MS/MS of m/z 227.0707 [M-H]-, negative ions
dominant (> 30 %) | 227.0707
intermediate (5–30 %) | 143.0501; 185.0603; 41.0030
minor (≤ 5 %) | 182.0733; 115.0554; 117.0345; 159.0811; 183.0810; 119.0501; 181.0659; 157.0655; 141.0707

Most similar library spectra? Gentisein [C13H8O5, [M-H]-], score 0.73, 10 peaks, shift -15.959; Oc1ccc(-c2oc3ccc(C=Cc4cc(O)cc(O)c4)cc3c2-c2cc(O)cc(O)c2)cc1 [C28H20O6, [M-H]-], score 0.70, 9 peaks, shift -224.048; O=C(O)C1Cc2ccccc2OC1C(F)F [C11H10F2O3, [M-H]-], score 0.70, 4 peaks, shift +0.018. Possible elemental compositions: C9H13ClN4O (+0.8 ppm), C9H12F4O2 (+2.8 ppm), C14H12O3 (-2.9 ppm), C7H9FN6O2 (+3.8 ppm); 9 CHNOPSFCl formulas within 5 ppm. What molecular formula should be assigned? C14H12O3. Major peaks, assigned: 182.0733 C13H10O-. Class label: Phenylpropanoids and polyketides / Stilbenes. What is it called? resveratrol. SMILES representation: Oc1ccc(C=Cc2cc(O)cc(O)c2)cc1. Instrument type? Orbitrap ID-X. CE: merged NCE 20/45/60.
